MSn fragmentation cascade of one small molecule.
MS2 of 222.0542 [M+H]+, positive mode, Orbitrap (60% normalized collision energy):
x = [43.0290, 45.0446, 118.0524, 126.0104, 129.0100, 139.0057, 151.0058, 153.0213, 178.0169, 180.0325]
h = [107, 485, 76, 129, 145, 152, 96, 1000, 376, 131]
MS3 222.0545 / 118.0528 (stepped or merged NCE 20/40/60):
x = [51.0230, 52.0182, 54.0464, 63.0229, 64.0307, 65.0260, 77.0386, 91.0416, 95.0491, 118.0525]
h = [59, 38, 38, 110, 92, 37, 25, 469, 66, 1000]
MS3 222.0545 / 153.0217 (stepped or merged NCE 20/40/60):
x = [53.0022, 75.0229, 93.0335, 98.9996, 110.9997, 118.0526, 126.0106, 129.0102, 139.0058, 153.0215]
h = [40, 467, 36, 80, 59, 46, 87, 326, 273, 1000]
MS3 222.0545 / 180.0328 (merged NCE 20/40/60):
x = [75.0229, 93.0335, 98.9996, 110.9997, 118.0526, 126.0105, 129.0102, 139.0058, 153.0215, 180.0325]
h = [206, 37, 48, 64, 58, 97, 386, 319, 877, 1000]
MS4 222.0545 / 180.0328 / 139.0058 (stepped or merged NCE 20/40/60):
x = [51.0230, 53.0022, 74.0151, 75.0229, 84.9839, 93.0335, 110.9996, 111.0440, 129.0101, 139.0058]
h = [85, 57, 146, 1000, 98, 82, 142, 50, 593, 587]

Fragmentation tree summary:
C9H9ClN5+, minus CH2N2 gives C8H7ClN3+, minus C2H3N gives C6H4ClN2+
Determine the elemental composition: C9H8ClN5
What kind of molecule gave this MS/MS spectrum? Aminotriazines
Structure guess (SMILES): Nc1ncnc(Nc2ccc(Cl)cc2)n1
Compound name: Chlorazanil
